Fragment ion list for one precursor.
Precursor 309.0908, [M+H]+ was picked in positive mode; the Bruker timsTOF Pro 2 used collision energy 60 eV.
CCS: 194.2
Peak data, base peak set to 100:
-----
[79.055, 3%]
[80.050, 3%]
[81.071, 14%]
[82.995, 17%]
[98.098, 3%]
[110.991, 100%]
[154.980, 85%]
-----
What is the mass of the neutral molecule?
308.0831
Formula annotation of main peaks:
154.980 C6H3O3S+; 110.991 C5H3OS+; 82.995 C4H3S+; 81.071 C6H9+
Elemental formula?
C14H16N2O4S
What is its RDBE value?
8
Inferred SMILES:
O=C1CN(C(=O)c2ccc(C(=O)O)s2)C2CCCCC2N1
